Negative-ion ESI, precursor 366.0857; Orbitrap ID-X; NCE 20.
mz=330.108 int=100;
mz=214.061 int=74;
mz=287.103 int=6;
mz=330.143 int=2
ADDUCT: [M+Cl]-
FORMULA: C16H17N3O5
SMILES: O=C(Nc1ccn(C2CC(O)C(CO)O2)c(=O)n1)c1ccccc1
NAME: N4-Benzoyl-2'-deoxycytidine
